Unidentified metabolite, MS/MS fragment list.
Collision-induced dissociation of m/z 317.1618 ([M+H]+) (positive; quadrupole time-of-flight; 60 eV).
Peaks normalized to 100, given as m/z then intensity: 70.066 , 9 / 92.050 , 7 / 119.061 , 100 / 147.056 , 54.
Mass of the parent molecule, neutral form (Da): 316.1535. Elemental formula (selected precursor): C16H21N4O3+. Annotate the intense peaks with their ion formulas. 147.056 C8H7N2O+, 119.061 C7H7N2+, 92.050 C6H6N+, 70.066 C4H8N+. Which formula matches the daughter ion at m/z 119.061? C7H7N2+. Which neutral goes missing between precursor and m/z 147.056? C8H14N2O2. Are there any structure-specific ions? 70.066 = pyrrolinium (proline/pyrrolidine immonium). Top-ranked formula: C16H20N4O3. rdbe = 9. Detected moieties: amide; benzene ring; pyrrolidine; imidazole. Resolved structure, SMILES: CN(C)C(=O)C1CCCN1C(=O)Cn1c(=O)[nH]c2ccccc21.
